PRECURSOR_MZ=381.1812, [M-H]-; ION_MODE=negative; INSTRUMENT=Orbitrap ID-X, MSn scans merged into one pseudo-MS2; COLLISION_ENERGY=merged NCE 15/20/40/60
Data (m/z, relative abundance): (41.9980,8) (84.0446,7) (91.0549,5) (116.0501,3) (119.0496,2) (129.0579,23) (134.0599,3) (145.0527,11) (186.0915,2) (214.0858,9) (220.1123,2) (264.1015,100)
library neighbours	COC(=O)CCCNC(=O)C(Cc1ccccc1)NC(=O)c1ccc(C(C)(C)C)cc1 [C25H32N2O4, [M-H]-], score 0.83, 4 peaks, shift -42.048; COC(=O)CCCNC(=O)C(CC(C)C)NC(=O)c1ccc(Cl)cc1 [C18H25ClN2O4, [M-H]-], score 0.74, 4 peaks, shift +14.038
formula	C22H26N2O4
fragments	264.1015 C17H14NO2-, 214.0858 C13H12NO2-, 145.0527 C9H7NO-, 129.0579 C9H7N-, 41.9980 CNO-
smiles	COC(=O)CCCNC(=O)C(Cc1ccccc1)NC(=O)c1ccc(C)cc1
